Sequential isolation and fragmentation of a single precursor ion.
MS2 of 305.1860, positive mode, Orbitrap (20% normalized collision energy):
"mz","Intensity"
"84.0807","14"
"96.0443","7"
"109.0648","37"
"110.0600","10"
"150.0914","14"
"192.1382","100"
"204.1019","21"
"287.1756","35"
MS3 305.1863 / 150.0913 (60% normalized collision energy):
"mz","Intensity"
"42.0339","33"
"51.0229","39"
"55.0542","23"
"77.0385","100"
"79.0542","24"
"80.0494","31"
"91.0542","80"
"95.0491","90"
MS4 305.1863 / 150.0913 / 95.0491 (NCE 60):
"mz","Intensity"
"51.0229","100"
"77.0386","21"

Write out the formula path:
C17H25N2O3+, minus C8H13NO2 gives C9H12NO+, minus C3H5N gives C6H7O+
Q: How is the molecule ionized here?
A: [M+H]+
Q: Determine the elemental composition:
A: C17H24N2O3
Q: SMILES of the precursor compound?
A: CC(O)(CC(=O)N1CCC(Oc2ccccn2)CC1)C1CC1
